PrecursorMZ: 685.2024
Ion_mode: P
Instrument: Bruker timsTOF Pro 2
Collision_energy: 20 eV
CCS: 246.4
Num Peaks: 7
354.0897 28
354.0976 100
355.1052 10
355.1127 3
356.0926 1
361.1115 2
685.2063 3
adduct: [2M+Na]+
formula: C15H19F2NO3S
